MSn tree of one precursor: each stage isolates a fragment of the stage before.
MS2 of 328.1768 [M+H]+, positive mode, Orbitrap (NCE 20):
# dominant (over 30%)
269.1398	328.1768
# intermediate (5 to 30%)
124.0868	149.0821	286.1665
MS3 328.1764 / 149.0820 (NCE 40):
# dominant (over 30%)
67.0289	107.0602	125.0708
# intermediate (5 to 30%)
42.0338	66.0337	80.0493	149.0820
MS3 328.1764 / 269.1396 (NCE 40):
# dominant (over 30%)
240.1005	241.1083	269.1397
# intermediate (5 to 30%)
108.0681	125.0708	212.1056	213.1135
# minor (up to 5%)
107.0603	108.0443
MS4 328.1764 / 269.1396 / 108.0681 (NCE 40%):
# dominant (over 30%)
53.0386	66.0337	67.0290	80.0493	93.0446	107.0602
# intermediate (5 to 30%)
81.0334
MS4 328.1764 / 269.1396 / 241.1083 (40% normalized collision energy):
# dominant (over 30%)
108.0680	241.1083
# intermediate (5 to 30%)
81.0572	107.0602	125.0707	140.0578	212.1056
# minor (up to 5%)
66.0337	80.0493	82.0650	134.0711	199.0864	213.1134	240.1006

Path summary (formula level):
C17H22N5O2+, minus C10H13NO2 gives C7H9N4+
C17H22N5O2+, minus C2H5NO gives C15H17N4O+, minus C9H9N2O gives C6H8N2+
C17H22N5O2+, minus C2H5NO gives C15H17N4O+, minus C2H4 gives C13H13N4O+
{"formula": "C17H21N5O2", "smiles": "CCOc1ccc(NC(=NC(C)=O)Nc2nc(C)cc(C)n2)cc1"}
